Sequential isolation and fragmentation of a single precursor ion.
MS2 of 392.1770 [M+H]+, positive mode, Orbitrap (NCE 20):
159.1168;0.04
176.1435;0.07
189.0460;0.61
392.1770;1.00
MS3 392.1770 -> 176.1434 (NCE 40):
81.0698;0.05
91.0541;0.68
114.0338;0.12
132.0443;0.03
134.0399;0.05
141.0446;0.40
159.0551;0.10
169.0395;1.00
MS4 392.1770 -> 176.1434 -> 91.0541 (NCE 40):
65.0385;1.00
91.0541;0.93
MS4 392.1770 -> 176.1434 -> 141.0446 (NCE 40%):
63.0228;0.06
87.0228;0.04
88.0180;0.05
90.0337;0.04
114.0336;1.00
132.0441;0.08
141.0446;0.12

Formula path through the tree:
C23H23FN3O2+ -(C11H5FN2O2)-> C12H18N+ -(C5H11N)-> C7H7+
1. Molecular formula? C23H22FN3O2
2. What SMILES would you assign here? O=C(NCC1(c2ccccc2)CCCC1)C(=O)Nc1cnc2c(F)cccc2c1
